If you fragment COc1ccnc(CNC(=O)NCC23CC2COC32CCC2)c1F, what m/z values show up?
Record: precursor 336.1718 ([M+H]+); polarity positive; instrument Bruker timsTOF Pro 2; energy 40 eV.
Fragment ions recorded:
91.055:0.031 C7H7+
128.051:0.034 C6H7FNO+
140.052:1.000 C7H7FNO+
157.078:0.256 C7H10FN2O+
158.062:0.031
183.057:0.244 C8H8FN2O2+
CCS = 182.0
